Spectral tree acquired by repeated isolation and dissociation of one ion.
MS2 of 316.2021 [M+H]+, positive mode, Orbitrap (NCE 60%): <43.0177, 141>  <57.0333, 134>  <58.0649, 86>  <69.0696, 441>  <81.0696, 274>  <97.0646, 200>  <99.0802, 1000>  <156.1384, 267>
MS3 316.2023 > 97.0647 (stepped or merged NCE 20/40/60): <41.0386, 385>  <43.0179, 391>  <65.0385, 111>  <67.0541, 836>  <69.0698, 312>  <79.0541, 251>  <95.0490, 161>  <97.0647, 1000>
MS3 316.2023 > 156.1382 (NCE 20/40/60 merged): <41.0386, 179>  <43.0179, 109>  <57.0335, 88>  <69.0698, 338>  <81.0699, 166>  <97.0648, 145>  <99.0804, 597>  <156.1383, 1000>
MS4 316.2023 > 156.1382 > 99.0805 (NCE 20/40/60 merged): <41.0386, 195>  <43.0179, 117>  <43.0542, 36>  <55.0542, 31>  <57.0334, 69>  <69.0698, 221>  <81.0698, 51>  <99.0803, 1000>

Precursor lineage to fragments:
C18H26N3O2+ -(C12H17N3O)-> C6H9O+
C18H26N3O2+ -(C9H8N2O)-> C9H18NO+ -(C3H7N)-> C6H11O+
FORMULA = C18H25N3O2
SMILES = Cc1cccc(-c2nnc(C(C)N(C)CC3CCOCC3)o2)c1
